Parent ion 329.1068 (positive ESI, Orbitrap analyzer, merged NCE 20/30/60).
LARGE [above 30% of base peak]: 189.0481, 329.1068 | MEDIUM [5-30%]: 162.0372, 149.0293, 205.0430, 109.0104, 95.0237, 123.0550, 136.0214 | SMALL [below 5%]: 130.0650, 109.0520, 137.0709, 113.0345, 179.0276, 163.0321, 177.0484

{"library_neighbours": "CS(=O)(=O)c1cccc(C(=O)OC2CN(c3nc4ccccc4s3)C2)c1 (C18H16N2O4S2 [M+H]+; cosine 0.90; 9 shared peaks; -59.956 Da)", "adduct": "[M+H]+", "formula": "C16H16N4O2S", "smiles": "O=C(OC1CN(c2nc3ccccc3s2)C1)c1ccnn1CC"}
